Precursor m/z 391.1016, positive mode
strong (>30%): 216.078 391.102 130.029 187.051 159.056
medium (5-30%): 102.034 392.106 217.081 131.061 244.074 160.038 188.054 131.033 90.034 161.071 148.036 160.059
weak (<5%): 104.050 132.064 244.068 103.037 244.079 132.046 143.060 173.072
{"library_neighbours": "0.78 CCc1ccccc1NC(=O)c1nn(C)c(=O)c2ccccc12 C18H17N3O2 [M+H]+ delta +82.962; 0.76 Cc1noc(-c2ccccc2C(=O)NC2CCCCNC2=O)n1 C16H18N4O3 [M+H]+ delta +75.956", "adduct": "[M+H]+", "formula": "C18H13F3N4O3", "fragments": "187.051 C10H7N2O2+, 161.071 C9H9N2O+, 159.056 C9H7N2O+, 148.036 C6H5F3N+, 130.029 C8H4NO+", "smiles": "Cn1nc(C(=O)NCC(=O)Nc2ccc(F)c(F)c2F)c2ccccc2c1=O", "instrument": "Bruker timsTOF Pro 2", "collision_energy": "stepped 20/40/60 eV", "ccs": "195.2"}
